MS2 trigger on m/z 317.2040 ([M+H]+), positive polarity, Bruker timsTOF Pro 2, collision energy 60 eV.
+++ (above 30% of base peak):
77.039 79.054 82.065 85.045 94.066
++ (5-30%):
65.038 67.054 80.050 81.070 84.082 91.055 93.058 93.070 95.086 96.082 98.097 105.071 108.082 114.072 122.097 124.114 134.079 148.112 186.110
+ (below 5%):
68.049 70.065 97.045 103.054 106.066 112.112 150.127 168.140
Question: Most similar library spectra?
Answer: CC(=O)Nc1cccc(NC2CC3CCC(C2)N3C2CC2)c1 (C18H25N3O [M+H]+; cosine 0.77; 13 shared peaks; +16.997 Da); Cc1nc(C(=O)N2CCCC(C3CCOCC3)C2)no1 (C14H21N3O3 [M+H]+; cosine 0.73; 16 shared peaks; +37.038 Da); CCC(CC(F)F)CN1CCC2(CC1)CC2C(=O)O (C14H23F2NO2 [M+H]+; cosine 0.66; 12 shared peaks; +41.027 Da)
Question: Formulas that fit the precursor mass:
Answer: C18H30ClFO (-0.6 ppm), C16H26F2N2O2 (+1.5 ppm), C13H27F3N2O3 (-2.1 ppm), C9H23F3N8O (+6.4 ppm), C22H24N2 (+8.8 ppm); 17 CHNOPSFCl formulas within 10 ppm
Question: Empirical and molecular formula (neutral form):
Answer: C16H26F2N2O2
Question: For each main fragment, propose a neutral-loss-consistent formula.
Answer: 134.079 C6H10F2N+; 114.072 C6H9FN+; 94.066 C6H8N+; 85.045 C5H6F+; 82.065 C5H8N+; 81.070 C6H9+; 79.054 C6H7+; 77.039 C6H5+
Question: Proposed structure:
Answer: NC(=O)C1CCOC1CC1CCN(CC2CC(F)(F)C2)CC1
